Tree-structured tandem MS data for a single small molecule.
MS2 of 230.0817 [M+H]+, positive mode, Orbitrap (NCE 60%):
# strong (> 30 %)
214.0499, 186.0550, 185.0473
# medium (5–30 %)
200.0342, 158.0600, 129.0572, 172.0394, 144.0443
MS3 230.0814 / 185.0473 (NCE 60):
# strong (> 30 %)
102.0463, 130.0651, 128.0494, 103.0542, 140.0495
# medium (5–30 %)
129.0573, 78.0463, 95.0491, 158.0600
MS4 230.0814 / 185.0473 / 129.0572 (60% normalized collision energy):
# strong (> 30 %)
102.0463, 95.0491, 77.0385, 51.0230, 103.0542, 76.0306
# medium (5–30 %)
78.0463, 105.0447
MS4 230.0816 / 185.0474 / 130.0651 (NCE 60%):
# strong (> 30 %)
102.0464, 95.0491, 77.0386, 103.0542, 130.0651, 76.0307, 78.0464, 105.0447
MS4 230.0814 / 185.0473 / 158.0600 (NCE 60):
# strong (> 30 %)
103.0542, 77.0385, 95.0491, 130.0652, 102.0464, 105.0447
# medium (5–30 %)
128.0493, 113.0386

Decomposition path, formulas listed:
C13H12NO3+, minus C2H5O gives C11H7NO2+, minus C2O2 gives C9H7N+
Question: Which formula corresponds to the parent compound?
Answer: C13H11NO3
Question: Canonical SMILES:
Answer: COc1ccc2nc3occc3c(OC)c2c1
Question: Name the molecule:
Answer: Pteleine
